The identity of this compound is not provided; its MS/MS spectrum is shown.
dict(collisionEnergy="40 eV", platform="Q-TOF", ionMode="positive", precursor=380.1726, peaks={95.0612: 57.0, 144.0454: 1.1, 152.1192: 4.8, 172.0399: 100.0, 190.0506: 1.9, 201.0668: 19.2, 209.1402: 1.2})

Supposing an [M+H]+ ion, M works out to 380.1726 - 1.0073 = 379.1653 Da.
Formula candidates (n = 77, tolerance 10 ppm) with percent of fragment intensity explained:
C17H22FN5O4 -0.7 ppm, 100%
C18H26N3O4P -2.0 ppm, 100%
C20H21N5O3 +2.3 ppm, 100%
Rather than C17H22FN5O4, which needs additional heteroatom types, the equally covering C20H21N5O3 is selected (+2.3 ppm, RDBE 13).
The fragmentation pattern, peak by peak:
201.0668 C11H9N2O2+, loss of C9H13N3O
172.0399 C10H6NO2+, loss of C10H16N4O
152.1192 C8H14N3+, loss of C12H8N2O3
95.0612 C5H7N2+, loss of C15H15N3O3
Bond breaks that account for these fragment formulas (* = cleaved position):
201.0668 *CNC(=O)c1cnc2ccccc2c1O
172.0399 *C(=O)c1cnc2ccccc2c1O
152.1192 *N(Cc1nccn1C)C1CC1
95.0612 *Cc1nccn1C
Verdict: Cn1ccnc1CN(C(=O)CNC(=O)c1cnc2ccccc2c1O)C1CC1 (formula C20H21N5O3).
